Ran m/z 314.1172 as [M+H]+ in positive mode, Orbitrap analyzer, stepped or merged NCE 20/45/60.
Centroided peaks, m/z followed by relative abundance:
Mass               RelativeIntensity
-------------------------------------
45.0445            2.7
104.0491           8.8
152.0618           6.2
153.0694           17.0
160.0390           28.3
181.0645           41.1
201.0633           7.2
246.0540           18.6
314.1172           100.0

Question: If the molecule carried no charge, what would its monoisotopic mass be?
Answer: 313.1103
Question: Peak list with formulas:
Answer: 160.0390 C9H6NO2+, 153.0694 C12H9+, 152.0618 C12H8+, 104.0491 C7H6N+
Question: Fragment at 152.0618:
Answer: C12H8+
Question: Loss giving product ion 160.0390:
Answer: C12H10
Question: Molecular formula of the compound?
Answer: C21H15NO2
Question: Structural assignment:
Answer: Cc1ccc2nc(-c3ccc(-c4ccccc4)cc3)oc(=O)c2c1
